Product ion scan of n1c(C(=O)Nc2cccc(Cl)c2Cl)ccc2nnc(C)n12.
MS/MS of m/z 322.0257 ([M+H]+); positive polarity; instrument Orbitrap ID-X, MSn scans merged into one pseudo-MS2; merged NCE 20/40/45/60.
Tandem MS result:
MZ 322.026 | h 1.000 | ion C13H10Cl2N5O+
MZ 187.966 | h 0.237 | ion C7H4Cl2NO+
MZ 159.971 | h 0.657 | ion C6H4Cl2N+
MZ 152.997 | h 0.106
MZ 135.066 | h 0.993 | ion C6H7N4+
MZ 132.961 | h 0.953
MZ 125.003 | h 0.237
MZ 123.995 | h 0.099 | ion C6H3ClN+
MZ 106.945 | h 0.065
MZ 98.999 | h 0.052
MZ 96.984 | h 0.070
MZ 95.048 | h 0.042
MZ 94.040 | h 0.049
MZ 90.034 | h 0.063 | ion C6H4N+
MZ 82.945 | h 0.181
MZ 72.984 | h 0.404
MZ 67.029 | h 0.121
MZ 63.023 | h 0.065
MZ 57.045 | h 0.117
MZ 42.034 | h 0.180
